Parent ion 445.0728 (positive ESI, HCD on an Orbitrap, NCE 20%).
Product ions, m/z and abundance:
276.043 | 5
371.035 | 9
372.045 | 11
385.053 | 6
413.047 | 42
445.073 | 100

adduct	[M+H]+
formula	C20H17ClN4O4S
smiles	COC(=O)CC1N=C(c2ccc(Cl)cc2)c2c(sc(C(=O)O)c2C)-n2c(C)nnc21
name	PROTAC BET-binding moiety 2
